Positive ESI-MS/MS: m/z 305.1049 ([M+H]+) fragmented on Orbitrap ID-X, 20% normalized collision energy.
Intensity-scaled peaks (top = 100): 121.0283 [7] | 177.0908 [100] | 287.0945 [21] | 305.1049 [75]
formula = C16H17ClN2O2
neutral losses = H2O (water) to 287.0945
smiles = CCCCOc1ccc(C(=O)Nc2ccc(Cl)cn2)cc1
